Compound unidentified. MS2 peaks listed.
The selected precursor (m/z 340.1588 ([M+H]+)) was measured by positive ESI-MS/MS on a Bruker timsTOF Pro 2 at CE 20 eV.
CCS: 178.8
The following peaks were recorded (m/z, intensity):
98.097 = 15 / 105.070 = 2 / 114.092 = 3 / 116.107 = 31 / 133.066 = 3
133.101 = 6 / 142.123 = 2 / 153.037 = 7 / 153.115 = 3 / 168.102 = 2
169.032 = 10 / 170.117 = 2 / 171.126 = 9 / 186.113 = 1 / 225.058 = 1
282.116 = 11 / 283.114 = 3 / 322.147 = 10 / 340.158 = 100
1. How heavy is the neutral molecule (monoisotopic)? 339.1504
2. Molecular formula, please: C17H25NO4S
3. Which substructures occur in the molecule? amide; benzene ring; morpholine
4. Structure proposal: Cc1ccc(S(=O)(=O)C(C)C(=O)N2CC(C)OC(C)C2)cc1C
